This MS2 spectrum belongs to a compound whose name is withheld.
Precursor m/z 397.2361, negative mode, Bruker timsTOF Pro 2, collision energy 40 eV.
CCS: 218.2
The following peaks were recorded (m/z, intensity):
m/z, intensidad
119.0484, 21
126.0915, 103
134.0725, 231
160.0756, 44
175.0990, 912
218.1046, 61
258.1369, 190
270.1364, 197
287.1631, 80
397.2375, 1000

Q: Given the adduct [M-H]-, what is the neutral mass? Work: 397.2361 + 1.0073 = 398.2434 Da.
Of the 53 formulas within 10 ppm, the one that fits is C21H30N6O2 (+0.9 ppm, RDBE 10).
Main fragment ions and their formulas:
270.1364 C14H16N5O-, loss of C7H13NO
258.1369 C13H16N5O-, loss of C8H13NO
175.0990 C9H11N4-, loss of C12H18N2O2
134.0725 C7H8N3-, loss of C14H21N3O2
126.0915 C7H12NO-, loss of C14H17N5O
Substructure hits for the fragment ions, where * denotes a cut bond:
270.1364 *CCC(C*)NC(=O)c1cc(-c2c(C)nn(C)c2C)n[nH]1
175.0990 *c1cc(-c2c(C)nn(C)c2C)n[nH]1
126.0915 *N(*)C(=O)C1CCCCC1
Matched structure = N-(1-cyclohexanecarbonylpyrrolidin-3-yl)-1',3',5'-trimethyl-1H,1'H-[3,4'-bipyrazole]-5-carboxamide, C21H30N6O2, Cc1nn(C)c(C)c1-c1cc(C(=O)NC2CCN(C(=O)C3CCCCC3)C2)[nH]n1
